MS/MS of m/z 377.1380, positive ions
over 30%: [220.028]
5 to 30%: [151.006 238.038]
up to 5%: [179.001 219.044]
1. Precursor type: [M+H]+
2. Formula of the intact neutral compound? C18H21ClN4O3
3. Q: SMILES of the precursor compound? Cc1nc(C(=O)N2CCCCC2CCC(=O)O)nn1-c1ccccc1Cl
4. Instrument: Bruker timsTOF Pro 2
5. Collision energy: 40 eV
6. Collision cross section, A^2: 184.5
